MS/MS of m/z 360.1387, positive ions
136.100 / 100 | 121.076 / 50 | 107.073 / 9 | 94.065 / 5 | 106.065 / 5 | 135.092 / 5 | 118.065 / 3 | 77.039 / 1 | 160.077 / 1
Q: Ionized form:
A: [M+H]+
Q: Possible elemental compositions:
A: C9H23FN7O3PS (+2.6 ppm), C18H21N3O3S (+3.0 ppm), C13H21F4N3O2S (+6.6 ppm), C11H18FN9O2S (+7.2 ppm), C12H26FN3O4S2 (-9.6 ppm); 78 CHNOPSFCl formulas within 10 ppm
Q: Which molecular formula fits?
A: C18H21N3O3S
Q: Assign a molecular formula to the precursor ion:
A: C18H22N3O3S+
Q: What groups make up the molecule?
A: lactam; aniline nitrogen; sulfonamide; benzene ring
Q: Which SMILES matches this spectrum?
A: c1cc2c(cc1S(=O)(=O)Nc1ccccc1N(C)C)C(C)(C)C(=O)N2
Q: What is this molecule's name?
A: N-[2-(dimethylamino)phenyl]-3,3-dimethyl-2-oxo-2,3-dihydro-1H-indole-5-sulfonamide
Q: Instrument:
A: Bruker timsTOF Pro 2
Q: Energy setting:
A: 40 eV
Q: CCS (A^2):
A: 185.4
